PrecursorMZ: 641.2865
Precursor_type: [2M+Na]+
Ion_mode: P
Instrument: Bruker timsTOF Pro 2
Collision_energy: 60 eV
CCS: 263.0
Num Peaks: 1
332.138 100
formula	C18H19N3O2
fragments	332.138 C18H19N3NaO2+
